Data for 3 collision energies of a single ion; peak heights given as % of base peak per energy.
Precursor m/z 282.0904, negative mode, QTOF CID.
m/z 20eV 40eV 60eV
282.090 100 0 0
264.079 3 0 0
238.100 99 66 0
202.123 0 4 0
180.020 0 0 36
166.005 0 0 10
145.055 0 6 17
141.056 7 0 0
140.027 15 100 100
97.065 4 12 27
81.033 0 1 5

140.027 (C7H7ClN-) becomes the base peak at high energy, while 282.090 (C14H17ClNO3-) holds that role at low energy.
Which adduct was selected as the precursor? [M-H]-. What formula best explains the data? C14H18ClNO3. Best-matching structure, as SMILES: Cc1ccc(NC(=O)CC(C)(C)CC(=O)O)cc1Cl.
